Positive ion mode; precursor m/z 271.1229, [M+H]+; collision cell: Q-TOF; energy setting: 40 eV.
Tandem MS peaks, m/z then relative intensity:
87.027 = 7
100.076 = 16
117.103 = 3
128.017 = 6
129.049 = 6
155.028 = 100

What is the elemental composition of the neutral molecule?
C11H18N4O2S
Substructures:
amide; urea; thiazole
Output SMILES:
Cc1nc(NC(=O)NCC(C)(C)C(N)=O)sc1C
